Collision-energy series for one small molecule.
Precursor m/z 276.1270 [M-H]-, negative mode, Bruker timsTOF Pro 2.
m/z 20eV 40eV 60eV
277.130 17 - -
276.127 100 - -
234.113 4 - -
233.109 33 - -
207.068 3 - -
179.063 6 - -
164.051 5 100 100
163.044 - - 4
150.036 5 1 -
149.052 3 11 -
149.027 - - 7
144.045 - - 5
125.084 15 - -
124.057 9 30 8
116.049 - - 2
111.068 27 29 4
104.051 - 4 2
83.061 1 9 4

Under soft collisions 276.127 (C13H15FN5O-) leads; under hard collisions 164.051 (C9H7FNO-) leads.
fragments: 164.051 C9H7FNO-; 125.084 C5H9N4-; 124.057 C7H7FN-; 111.068 C4H7N4-
formula: C13H16FN5O
smiles: CCCc1nnnn1CC(=O)Nc1ccc(C)c(F)c1
